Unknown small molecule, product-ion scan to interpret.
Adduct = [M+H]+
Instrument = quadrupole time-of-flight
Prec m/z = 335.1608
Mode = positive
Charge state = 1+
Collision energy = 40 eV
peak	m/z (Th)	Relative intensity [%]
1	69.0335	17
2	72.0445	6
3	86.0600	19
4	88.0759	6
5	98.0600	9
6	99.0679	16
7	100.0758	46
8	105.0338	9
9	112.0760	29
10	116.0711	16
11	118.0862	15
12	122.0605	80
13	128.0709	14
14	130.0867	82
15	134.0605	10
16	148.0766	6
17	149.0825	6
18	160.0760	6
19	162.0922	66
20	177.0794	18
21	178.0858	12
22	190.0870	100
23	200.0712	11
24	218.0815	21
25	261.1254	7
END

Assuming [M+H]+, what neutral mass results? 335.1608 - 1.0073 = 334.1535 Da.
49 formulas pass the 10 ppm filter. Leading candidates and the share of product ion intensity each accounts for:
C10H22N8O3S -0.1 ppm, 99%
C17H22N2O5 +2.0 ppm, 100%
C15H19FN6O2 -5.5 ppm, 100%
C10H19FN8O4 +6.6 ppm, 99%
Tied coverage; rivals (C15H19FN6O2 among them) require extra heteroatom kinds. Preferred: C17H22N2O5, +2.0 ppm, RDBE 8.
Formulas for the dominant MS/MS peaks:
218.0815 C12H12NO3+, loss of C5H11NO2
190.0870 C11H12NO2+, loss of C6H11NO3
162.0922 C10H12NO+, loss of C7H11NO4
130.0867 C6H12NO2+, loss of C11H11NO3
122.0605 C7H8NO+, loss of C10H15NO4
112.0760 C6H10NO+, loss of C11H13NO4
100.0758 C5H10NO+, loss of C12H13NO4; methylene-morpholinium
Substructures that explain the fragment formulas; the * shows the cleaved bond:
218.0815 *C(=O)COc1cccc(N2CCCC2=O)c1
190.0870 *COc1cccc(N2CCCC2=O)c1
162.0922 *c1cccc(N2CCCC2=O)c1
100.0758 *CC1CN(*)CCO1
The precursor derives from 1-(3-{2-[2-(hydroxymethyl)morpholin-4-yl]-2-oxoethoxy}phenyl)pyrrolidin-2-one (C17H22N2O5), SMILES O=C(COc1cccc(N2CCCC2=O)c1)N1CCOC(CO)C1.
